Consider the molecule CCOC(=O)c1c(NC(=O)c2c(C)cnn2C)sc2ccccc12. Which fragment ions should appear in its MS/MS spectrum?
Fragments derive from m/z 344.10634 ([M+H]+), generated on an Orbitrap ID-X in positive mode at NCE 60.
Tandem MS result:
MAJOR: 201.99562 [C10H4NO2S+]
MODERATE: 123.05493 [C6H7N2O+]; 146.00563 [C8H4NS+]
